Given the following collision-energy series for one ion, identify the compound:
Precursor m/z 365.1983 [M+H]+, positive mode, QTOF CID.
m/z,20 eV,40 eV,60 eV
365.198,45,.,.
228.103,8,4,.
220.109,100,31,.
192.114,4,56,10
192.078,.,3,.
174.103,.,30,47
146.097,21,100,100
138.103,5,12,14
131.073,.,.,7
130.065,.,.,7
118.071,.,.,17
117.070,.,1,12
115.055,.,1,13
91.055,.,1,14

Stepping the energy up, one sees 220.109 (C11H14N3O2+) lose its lead to 146.097 (C10H12N+).
formula	C21H24N4O2
smiles	Cc1c(C2CC2)n[nH]c1NC(=O)C1CC(=O)N(c2ccc3c(c2)CCC3)C1
name	N-(3-cyclopropyl-4-methyl-1H-pyrazol-5-yl)-1-(2,3-dihydro-1H-inden-5-yl)-5-oxopyrrolidine-3-carboxamide
